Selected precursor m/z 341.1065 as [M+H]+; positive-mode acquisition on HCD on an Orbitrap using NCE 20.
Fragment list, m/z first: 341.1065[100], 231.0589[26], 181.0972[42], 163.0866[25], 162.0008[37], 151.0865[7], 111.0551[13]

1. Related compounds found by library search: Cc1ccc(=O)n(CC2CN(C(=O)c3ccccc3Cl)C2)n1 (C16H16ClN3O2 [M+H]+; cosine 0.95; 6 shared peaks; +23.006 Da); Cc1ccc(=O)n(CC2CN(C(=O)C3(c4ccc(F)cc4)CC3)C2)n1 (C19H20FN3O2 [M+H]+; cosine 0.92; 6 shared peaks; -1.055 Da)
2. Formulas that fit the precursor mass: C17H16N4O2S (-0.5 ppm), C10H21F4N2O2PS (-1.5 ppm), C12H11F3N8O (-4.6 ppm); 43 CHNOPSFCl formulas within 5 ppm
3. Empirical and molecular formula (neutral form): C17H16N4O2S
4. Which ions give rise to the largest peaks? 231.0589 C12H11N2OS+, 163.0866 C9H11N2O+, 162.0008 C8H4NOS+, 151.0865 C8H11N2O+, 111.0551 C5H7N2O+
5. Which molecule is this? 2-{[1-(1,3-benzothiazole-6-carbonyl)azetidin-3-yl]methyl}-6-methyl-2,3-dihydropyridazin-3-one
6. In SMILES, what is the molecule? Cc1ccc(=O)n(CC2CN(C(=O)c3ccc4ncsc4c3)C2)n1
